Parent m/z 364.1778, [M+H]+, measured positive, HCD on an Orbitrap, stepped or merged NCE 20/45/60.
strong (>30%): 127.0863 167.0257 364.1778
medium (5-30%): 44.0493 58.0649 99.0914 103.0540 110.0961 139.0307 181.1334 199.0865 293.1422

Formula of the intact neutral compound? C19H26ClN3O2
Deduced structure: Cc1cc(Cl)c(C(=O)NC2CCN(C3CCN(C)C3=O)CC2)cc1C
Chemical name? 2-chloro-4,5-dimethyl-N-[1-(1-methyl-2-oxopyrrolidin-3-yl)piperidin-4-yl]benzamide
